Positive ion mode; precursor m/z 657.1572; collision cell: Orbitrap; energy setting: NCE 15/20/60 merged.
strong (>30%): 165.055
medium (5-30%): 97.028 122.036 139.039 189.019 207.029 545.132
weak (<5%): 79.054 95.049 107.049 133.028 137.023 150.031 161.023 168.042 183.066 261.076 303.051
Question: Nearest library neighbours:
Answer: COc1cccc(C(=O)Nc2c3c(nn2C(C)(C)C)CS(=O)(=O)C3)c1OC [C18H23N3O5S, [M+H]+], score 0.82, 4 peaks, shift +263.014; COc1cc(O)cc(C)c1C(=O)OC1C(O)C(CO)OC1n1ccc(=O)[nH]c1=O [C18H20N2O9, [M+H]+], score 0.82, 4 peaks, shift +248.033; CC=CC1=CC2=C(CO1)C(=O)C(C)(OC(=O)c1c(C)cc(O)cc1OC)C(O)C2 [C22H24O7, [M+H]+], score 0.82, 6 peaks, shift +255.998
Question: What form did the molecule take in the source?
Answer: [M+H]+
Question: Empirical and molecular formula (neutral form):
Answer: C30H28N2O15
Question: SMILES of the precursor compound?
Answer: c1(OC(=C)C(=O)O)cc(C(=O)OCC2OC(n3ccc(=O)[nH]c3=O)C(OC(C)=O)C2OC(=O)c2c(C)cc(O)cc2OC)ccc1O
